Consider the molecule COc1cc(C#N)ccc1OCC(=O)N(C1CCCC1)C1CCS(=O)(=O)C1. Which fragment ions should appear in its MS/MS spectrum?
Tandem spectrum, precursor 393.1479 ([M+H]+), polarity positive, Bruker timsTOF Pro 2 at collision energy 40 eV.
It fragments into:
84.0453   2,
119.0167   4 = C4H7O2S+,
132.0445   6 = C8H6NO+,
146.0241   10 = C8H4NO2+,
147.0323   100 = C8H5NO2+,
148.0434   55 = C5H10NO2S+,
150.0396   3,
162.0558   52 = C9H8NO2+,
189.0663   3 = C10H9N2O2+
